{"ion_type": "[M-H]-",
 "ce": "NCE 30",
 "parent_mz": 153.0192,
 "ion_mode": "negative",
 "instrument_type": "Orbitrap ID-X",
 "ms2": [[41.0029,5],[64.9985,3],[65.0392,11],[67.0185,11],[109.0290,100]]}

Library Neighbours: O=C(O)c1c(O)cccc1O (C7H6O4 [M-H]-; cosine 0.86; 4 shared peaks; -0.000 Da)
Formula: C7H6O4
Precursor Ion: C7H5O4-
Class: Benzenoids > Benzene and substituted derivatives > Benzoic acids and derivatives
Smiles: O=C(O)c1cc(O)cc(O)c1
Name: 3,5-DIHYDROXYBENZOIC ACID
